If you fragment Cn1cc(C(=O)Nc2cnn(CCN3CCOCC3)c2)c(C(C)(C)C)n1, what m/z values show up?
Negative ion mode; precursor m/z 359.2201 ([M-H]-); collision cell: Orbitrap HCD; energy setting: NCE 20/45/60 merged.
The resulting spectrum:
86.061:2[C4H8NO-] 108.020:29[C4H2N3O-] 108.056:2[C5H6N3-] 137.108:3[C8H13N2-] 144.045:3 145.049:2 174.056:2 245.128:7 359.220:100[C18H27N6O2-]
